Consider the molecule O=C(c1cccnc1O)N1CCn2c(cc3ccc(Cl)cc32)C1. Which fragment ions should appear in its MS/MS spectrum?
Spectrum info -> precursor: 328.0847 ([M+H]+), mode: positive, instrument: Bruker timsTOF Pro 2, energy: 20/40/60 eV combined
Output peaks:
LARGE: 122.024
MEDIUM: 94.029, 328.085, 207.064, 190.042, 205.053, 206.060, 310.075
SMALL: 171.092, 155.073, 139.051, 163.049
